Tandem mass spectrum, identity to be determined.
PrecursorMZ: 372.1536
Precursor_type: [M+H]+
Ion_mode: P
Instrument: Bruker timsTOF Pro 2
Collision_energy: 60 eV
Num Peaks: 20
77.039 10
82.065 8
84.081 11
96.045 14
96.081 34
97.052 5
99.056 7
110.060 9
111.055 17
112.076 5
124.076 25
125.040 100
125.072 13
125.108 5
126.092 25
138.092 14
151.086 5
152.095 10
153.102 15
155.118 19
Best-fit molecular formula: C17H20F3N3O3. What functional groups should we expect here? lactam, urea, benzene ring, piperidine, aryl fluoride. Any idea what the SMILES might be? CN1CC2C(CCCN2C(=O)NCc2ccc(OC(F)F)c(F)c2)C1=O.
